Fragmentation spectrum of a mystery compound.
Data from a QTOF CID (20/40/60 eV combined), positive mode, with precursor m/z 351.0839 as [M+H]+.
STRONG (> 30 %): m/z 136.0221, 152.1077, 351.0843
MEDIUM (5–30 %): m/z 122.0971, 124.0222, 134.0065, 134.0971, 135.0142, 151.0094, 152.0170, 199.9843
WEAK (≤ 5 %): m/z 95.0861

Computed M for [M+H]+: 351.0839 - 1.0073 = 350.0766
Entry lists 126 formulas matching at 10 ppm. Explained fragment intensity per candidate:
C9H15F4N4O4P -0.2 ppm, 100%
C16H16ClFN4S -0.6 ppm, 100%
C13H19FN2O4S2 -1.2 ppm, 100%
C16H18N2O3S2 +2.1 ppm, 100%
Tied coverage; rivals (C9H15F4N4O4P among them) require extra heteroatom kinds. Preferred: C16H18N2O3S2, +2.1 ppm, RDBE 9.
Assign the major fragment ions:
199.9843 C7H6NO2S2+, loss of C9H13NO
152.1077 C9H14NO+, loss of C7H5NO2S2
152.0170 C7H6NOS+, loss of C9H13NO2S
151.0094 C7H5NOS+, loss of C9H14NO2S
136.0221 C7H6NS+, loss of C9H13NO3S
135.0142 C7H5NS+, loss of C9H14NO3S
134.0971 C9H12N+, loss of C7H7NO3S2
134.0065 C7H4NS+, loss of C9H15NO3S
124.0222 C6H6NS+, loss of C10H13NO3S
Record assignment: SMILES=O=S(=O)(c1cnc2ccsc2c1)N1CC2(CCC2)C2COCC21; formula=C16H18N2O3S2
